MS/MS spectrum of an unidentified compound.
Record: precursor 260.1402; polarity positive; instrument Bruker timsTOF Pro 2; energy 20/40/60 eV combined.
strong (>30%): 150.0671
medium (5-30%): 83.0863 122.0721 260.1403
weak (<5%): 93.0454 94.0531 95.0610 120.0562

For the [M+H]+ case the neutral comes to 260.1402 - 1.0073 = 259.1329 Da.
Elemental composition C14H17N3O2 (+3.3 ppm, RDBE 8), picked from 13 formulas within 10 ppm.
Key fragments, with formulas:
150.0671 C7H8N3O+, loss of C7H10O
122.0721 C6H8N3+, loss of C8H10O2
95.0610 C5H7N2+, loss of C9H11NO2
94.0531 C5H6N2+, loss of C9H12NO2
83.0863 C6H11+, loss of C8H7N3O2
Fragment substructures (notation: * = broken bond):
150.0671 *N1CC(=O)Nc2cnccc21
95.0610 *Nc1cnccc1*
94.0531 *Nc1cnccc1*
83.0863 *C1CCCCC1
Final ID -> O=C1CN(C(=O)C2CCCCC2)c2ccncc2N1 | C14H17N3O2
Isomers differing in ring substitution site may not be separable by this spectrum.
